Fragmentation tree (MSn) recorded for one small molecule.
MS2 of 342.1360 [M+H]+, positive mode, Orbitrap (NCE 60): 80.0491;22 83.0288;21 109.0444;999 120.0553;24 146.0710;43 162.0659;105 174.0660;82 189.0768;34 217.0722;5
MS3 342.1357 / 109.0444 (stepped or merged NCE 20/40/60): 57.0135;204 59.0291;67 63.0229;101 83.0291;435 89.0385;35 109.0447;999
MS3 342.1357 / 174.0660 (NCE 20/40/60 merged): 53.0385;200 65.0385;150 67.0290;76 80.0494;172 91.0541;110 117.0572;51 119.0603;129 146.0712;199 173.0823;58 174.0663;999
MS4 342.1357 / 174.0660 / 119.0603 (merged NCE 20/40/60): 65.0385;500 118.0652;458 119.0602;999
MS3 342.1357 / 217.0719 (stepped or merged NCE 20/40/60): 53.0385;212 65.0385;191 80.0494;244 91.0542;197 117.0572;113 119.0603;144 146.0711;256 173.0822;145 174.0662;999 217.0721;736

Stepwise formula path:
C17H17FN5O2+, minus C10H11N5O2 gives C7H6F+
C17H17FN5O2+, minus C8H9FN2O gives C9H8N3O+, minus C2HNO gives C7H7N2+
C17H17FN5O2+, minus C7H8FN gives C10H9N4O2+
Question: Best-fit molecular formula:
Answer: C17H16FN5O2
Question: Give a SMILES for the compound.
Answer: O=C(NCc1ccc(F)cc1)N1CCc2nc3cc[nH]n3c(=O)c2C1
